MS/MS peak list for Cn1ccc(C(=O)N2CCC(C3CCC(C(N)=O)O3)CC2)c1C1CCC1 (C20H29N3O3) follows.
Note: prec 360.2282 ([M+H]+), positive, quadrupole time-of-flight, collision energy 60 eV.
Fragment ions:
(77.0392 : 7) C6H5+ | (79.0547 : 7) C6H7+ | (86.0603 : 3) C4H8NO+ | (91.0549 : 6) C7H7+ | (93.0708 : 3) C7H9+ | (106.0656 : 8) C7H8N+ | (134.0605 : 100) C8H8NO+ | (162.0920 : 7) C10H12NO+
Ion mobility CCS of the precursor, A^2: 183.5
